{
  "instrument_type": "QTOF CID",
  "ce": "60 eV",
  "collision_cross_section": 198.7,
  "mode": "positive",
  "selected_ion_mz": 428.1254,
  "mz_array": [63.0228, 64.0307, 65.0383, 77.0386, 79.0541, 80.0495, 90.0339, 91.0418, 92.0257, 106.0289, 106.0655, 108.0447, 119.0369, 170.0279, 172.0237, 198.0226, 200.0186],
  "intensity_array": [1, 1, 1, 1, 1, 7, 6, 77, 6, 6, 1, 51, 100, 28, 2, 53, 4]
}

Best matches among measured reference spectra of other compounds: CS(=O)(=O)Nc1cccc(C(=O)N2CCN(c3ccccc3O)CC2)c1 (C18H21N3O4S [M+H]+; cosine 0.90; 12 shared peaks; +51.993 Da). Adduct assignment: [M+H]+. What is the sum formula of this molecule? C19H20F3N3O3S. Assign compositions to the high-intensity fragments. 198.0226 C8H8NO3S+; 119.0369 C7H5NO+; 91.0418 C6H5N+; 90.0339 C6H4N+; 80.0495 C5H6N+. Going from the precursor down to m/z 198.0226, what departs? C11H13F3N2. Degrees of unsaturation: 10. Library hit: N-(3-{4-[3-(trifluoromethyl)phenyl]piperazine-1-carbonyl}phenyl)methanesulfonamide. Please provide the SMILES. CS(=O)(=O)Nc1cccc(C(=O)N2CCN(c3cccc(C(F)(F)F)c3)CC2)c1.
